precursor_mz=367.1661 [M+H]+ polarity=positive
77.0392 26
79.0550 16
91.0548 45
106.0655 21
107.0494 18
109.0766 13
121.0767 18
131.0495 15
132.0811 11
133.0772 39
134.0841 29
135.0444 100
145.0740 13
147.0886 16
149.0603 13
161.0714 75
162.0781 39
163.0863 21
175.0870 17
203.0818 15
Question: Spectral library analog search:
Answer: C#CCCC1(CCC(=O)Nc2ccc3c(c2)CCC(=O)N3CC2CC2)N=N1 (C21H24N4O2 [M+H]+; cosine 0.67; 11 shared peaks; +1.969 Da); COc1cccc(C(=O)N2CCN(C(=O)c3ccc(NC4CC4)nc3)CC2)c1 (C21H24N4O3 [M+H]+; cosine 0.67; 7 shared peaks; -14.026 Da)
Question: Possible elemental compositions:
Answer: C14H19F5N6 (-0.9 ppm), C21H22N2O4 (+2.4 ppm), C13H27Cl2F3N4 (+6.4 ppm); 77 CHNOPSFCl formulas within 10 ppm
Question: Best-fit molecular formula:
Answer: C21H22N2O4
Question: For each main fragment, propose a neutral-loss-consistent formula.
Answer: 161.0714 C9H9N2O+, 135.0444 C8H7O2+, 91.0548 C7H7+
Question: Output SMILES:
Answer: c12cc(NC(=O)COc3cccc4c3OC(C)(C)C4)ccc1CCC(=O)N2
Question: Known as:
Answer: 2-[(2,2-dimethyl-2,3-dihydro-1-benzofuran-7-yl)oxy]-N-(2-oxo-1,2,3,4-tetrahydroquinolin-7-yl)acetamide
Question: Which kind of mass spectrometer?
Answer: Bruker timsTOF Pro 2
Question: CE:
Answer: 60 eV
Question: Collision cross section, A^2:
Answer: 195.2
